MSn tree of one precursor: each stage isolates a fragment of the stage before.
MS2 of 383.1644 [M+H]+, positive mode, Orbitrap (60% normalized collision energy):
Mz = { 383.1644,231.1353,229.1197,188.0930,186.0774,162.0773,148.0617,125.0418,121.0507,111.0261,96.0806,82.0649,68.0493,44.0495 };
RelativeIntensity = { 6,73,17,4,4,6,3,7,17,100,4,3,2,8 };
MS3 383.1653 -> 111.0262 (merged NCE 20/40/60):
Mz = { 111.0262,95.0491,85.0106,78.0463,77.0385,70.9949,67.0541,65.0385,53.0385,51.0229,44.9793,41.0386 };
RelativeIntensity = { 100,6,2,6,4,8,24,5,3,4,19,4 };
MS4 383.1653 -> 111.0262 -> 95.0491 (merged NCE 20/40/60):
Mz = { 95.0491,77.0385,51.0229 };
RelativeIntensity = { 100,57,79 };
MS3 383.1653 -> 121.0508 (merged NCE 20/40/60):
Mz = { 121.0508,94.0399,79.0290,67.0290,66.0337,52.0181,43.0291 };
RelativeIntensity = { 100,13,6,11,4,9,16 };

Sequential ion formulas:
C19H23N6OS+ -(C13H16N6O)-> C6H7S+
C19H23N6OS+ -(C14H18N2OS)-> C5H5N4+
1. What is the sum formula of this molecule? C19H22N6OS
2. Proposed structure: N1(c2ccc3nncn3n2)CC2CN(C(=O)CCc3sccc3C)CC2C1
